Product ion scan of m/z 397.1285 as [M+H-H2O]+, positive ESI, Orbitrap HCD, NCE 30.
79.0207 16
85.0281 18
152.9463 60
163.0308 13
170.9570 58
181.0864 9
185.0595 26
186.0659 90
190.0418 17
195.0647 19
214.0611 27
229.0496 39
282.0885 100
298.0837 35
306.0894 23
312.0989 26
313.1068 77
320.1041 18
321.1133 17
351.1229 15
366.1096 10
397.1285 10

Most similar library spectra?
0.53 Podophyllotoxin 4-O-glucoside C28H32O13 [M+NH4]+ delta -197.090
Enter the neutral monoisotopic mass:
414.1315
Possible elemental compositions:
C13H24F2N6O3S2 (-0.4 ppm), C22H22O8 (+0.8 ppm), C16H15FN10O3 (+1.3 ppm); 102 CHNOPSFCl formulas within 5 ppm
What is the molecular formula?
C22H22O8
Can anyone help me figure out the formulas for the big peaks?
313.1068 C18H17O5+; 312.0989 C18H16O5+; 306.0894 C19H14O4+; 298.0837 C17H14O5+; 282.0885 C17H14O4+; 229.0496 C13H9O4+; 195.0647 C10H11O4+; 185.0595 C12H9O2+
Structural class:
Podophyllotoxins
Common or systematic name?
podophyllotoxin
Inferred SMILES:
COc1cc(C2c3cc4c(cc3C(O)C3COC(=O)C23)OCO4)cc(OC)c1OC
